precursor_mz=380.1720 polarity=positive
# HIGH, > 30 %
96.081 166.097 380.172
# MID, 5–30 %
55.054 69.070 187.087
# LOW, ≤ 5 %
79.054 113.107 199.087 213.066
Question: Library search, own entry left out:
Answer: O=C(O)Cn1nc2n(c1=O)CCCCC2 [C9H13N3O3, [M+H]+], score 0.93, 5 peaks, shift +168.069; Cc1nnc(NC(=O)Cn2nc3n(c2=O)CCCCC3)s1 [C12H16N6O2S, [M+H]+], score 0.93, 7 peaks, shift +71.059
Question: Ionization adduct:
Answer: [M+H]+
Question: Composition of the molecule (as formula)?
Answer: C20H21N5O3
Question: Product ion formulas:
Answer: 187.087 C11H11N2O+, 166.097 C8H12N3O+, 69.070 C5H9+, 55.054 C4H7+
Question: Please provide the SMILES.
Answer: O=C(Cn1nc2n(c1=O)CCCCC2)Nc1cnccc1Oc1ccccc1
Question: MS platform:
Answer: Orbitrap ID-X, MSn scans merged into one pseudo-MS2
Question: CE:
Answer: NCE 20/40/45/60 merged
